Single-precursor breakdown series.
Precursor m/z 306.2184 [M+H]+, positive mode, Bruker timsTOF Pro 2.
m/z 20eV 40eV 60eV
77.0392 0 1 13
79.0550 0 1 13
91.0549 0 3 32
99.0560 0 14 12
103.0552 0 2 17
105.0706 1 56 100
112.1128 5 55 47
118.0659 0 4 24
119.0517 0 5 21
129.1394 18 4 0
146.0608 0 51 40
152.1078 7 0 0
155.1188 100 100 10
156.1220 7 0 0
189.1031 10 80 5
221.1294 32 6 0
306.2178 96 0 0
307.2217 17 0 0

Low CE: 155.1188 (C8H15N2O+) most intense. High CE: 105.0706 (C8H9+) most intense.
Interpreted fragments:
221.1294 C12H17N2O2+; 189.1031 C11H13N2O+; 155.1188 C8H15N2O+; 146.0608 C9H8NO+; 129.1394 C7H17N2+; 119.0517 C8H7O+; 118.0659 C8H8N+; 112.1128 C7H14N+
What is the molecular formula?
C17H27N3O2
Compound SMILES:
COCc1ccccc1CNC(=O)NCCN1CCCCC1
